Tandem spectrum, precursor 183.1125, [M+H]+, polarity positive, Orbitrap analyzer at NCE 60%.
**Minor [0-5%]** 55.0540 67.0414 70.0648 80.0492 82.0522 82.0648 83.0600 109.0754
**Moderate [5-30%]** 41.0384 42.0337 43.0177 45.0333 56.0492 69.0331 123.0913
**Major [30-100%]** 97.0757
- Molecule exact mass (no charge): 182.1055
- Looking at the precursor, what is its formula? C9H15N2O2+
- Fragment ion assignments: 97.0757 C5H9N2+; 69.0331 C4H5O+; 43.0177 C2H3O+
- Formula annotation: C9H14N2O2
- State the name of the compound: 3-(3,5-dimethyl-1H-pyrazol-1-yl)butanoic acid
- SMILES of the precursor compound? O=C(O)CC(C)n1nc(C)cc1C
